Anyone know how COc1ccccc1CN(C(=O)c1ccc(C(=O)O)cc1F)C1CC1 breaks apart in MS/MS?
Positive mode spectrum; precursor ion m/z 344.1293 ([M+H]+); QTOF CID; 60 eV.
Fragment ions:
77.040	0.02
83.030	0.03
91.055	1.00
93.071	0.04
121.066	0.08
167.015	0.08 <C8H4FO3+>
CCS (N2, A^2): 254.1
